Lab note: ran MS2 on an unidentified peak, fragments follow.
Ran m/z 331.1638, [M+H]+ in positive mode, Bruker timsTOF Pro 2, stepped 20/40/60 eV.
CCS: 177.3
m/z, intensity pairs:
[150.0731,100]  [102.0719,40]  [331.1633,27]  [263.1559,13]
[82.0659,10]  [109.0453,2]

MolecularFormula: C16H21F3N2O2. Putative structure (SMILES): CCN(Cc1cccc(F)c1)C(=O)CN1CCC(OC(F)F)C1.
